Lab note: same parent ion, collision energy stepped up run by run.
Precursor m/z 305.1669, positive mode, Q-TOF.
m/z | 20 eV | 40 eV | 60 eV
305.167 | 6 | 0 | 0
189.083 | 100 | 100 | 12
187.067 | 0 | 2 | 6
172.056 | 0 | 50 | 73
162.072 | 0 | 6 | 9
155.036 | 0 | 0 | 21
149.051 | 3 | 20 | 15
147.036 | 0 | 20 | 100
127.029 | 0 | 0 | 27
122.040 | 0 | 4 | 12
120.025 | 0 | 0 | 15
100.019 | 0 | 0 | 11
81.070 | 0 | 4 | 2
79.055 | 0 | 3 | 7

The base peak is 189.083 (C11H10FN2+) when the collision energy is low and 147.036 (C8H4FN2+) when it is high.
adduct	[M+H]+
fragments	189.083 C11H10FN2+, 172.056 C11H7FN+, 149.051 C8H6FN2+, 147.036 C8H4FN2+, 127.029 C8H3N2+, 122.040 C7H5FN+, 120.025 C7H3FN+
formula	C17H21FN2O2
smiles	CC1(O)CCOCC1C1CCCN1c1cccc(F)c1C#N
